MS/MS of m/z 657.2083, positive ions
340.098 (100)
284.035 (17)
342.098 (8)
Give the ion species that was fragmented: [2M+Na]+
Write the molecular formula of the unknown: C17H19NO3S
Annotate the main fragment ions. 340.098 C17H19NNaO3S+; 284.035 C13H11NNaO3S+
Chemical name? tert-butyl (2S)-2-phenyl-2-[(thiophen-2-yl)formamido]acetate
What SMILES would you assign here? CC(C)(C)OC(=O)C(NC(=O)c1cccs1)c1ccccc1
Which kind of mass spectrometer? Bruker timsTOF Pro 2
Energy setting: 20 eV
Collision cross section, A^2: 258.5
